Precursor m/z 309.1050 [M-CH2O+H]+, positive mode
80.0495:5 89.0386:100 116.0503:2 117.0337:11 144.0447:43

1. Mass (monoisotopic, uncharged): 338.1078
2. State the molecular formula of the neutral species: C16H16F2N2O4
3. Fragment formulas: 144.0447 C9H6NO+; 117.0337 C8H5O+; 89.0386 C7H5+; 80.0495 C5H6N+
4. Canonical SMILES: CC(NC(=O)c1noc2c1COCC2)c1ccc(OC(F)F)cc1
5. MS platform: Bruker timsTOF Pro 2
6. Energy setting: 60 eV
7. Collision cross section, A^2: 167.0
